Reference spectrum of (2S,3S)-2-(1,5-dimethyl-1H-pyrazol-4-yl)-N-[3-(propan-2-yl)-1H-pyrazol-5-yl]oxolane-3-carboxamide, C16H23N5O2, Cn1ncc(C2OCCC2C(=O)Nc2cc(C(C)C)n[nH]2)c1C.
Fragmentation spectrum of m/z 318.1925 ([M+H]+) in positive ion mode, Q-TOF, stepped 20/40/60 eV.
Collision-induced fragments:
S (> 30 %): [84.0556 110.0352 126.1030 152.0822 193.0974 204.1133 222.1239 300.1822]
Collision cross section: 175.4
